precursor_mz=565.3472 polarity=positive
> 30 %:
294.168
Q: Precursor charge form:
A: [2M+Na]+
Q: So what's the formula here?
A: C14H25NO4
Q: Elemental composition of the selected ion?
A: C28H50N2NaO8+
Q: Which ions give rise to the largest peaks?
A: 294.168 C14H25NNaO4+
Q: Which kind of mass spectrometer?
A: Bruker timsTOF Pro 2
Q: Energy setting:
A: 40 eV
Q: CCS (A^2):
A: 243.3
